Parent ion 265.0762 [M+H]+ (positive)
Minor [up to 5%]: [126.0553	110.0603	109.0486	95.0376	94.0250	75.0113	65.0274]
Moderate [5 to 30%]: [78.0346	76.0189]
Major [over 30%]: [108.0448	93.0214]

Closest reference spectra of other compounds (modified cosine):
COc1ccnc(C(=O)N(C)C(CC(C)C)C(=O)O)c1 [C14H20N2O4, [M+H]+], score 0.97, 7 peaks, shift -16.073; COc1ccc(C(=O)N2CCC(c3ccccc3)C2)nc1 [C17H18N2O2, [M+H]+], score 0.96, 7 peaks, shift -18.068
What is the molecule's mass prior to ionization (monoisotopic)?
264.0681
Give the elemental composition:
C11H12N4O2S
Structure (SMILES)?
CCc1nnc(NC(=O)c2cc(OC)ccn2)s1
Instrument:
Bruker timsTOF Pro 2
CE:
60 eV
